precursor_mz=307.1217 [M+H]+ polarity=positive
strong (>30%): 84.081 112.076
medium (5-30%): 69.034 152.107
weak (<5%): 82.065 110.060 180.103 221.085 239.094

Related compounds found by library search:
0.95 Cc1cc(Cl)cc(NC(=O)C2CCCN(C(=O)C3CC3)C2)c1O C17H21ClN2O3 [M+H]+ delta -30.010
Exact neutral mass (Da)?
306.1135
Molecular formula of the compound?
C16H19ClN2O2
Output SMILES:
O=C(Nc1ccccc1Cl)C1CCCN(C(=O)C2CC2)C1
MS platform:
Bruker timsTOF Pro 2
Energy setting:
40 eV
Collision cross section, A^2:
169.7
